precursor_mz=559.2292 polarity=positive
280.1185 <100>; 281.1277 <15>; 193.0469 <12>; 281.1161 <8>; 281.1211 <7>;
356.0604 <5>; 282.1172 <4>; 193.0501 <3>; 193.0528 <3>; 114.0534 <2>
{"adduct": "[2M+H]+", "neutral_mass": "279.1107", "formula": "C14H17NO5", "name": "4-(8-methoxy-2,3-dihydro-1,4-benzodioxine-6-carbonyl)morpholine", "smiles": "C1CN(C(=O)c2cc(OC)c3c(c2)OCCO3)CCO1", "instrument": "Bruker timsTOF Pro 2", "collision_energy": "40 eV", "ccs": "226.3"}
